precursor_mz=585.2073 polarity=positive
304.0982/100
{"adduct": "[2M+Na]+", "formula": "C14H19NO3S", "precursor_ion": "C28H38N2NaO6S2+", "instrument": "Bruker timsTOF Pro 2", "collision_energy": "40 eV", "ccs": "232.9"}
